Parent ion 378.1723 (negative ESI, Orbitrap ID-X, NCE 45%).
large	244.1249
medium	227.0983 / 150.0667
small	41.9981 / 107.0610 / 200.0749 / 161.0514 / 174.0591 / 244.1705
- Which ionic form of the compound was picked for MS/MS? [M-H]-
- What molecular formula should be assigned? C21H22FN5O
- Suggested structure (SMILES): O=C(CCc1cncnc1)N1CCCCC1c1ncc(-c2cccc(F)c2)[nH]1
